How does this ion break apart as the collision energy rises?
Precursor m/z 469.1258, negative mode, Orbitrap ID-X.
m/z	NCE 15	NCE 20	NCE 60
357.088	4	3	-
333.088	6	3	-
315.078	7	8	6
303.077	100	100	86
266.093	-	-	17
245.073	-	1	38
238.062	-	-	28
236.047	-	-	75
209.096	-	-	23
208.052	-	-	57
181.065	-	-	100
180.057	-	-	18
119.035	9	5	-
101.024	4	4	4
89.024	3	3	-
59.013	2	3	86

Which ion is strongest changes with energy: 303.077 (C17H16ClO3-) at the low end, 181.065 (C13H9O-) at the high end.
1. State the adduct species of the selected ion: [M+HCOO]-
2. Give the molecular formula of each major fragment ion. 303.077 C17H16ClO3-, 245.073 C15H14ClO-, 238.062 C15H10O3-, 209.096 C15H13O-, 208.052 C14H8O2-, 181.065 C13H9O-, 180.057 C13H8O-, 59.013 C2H3O2-
3. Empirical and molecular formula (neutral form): C21H25ClO7
4. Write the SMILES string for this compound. Clc1ccc(C2(O)OC(CO)C(O)C(O)C2O)cc1Cc1ccc(OCC)cc1
5. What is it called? Dapagliflozin impurity
